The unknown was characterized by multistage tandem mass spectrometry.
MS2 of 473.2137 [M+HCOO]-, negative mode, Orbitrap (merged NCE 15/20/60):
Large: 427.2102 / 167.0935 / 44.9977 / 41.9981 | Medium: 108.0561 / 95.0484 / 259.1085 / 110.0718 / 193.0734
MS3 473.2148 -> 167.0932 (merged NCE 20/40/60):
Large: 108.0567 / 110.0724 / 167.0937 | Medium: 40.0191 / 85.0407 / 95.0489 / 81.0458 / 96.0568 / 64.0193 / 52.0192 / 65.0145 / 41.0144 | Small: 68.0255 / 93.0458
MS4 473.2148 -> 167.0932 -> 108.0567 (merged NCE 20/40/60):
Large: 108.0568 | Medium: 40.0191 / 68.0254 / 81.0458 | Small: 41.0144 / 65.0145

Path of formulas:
C22H29N6O6- -(C15H18N2O5)-> C7H11N4O- -(C2H5NO)-> C5H6N3-
formula: C21H28N6O4
smiles: CNC(=O)Cn1nc(NC(=O)NC(C)c2ccc(OCC(=O)NC3CC3)cc2)cc1C
